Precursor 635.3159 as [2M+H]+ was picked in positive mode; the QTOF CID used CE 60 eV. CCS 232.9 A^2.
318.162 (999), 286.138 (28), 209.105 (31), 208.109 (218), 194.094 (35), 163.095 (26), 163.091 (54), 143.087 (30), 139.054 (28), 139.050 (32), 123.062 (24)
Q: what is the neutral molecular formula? C17H20FN3O2
Determine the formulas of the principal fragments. 208.109 C10H14N3O2+, 163.091 C11H12F+, 139.050 C6H7N2O2+
What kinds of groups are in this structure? methoxy; benzene ring; pyrrolidine; pyrimidine; aryl fluoride
Output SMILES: COCc1nc(O)cc(N2CCCC2c2ccc(F)cc2C)n1
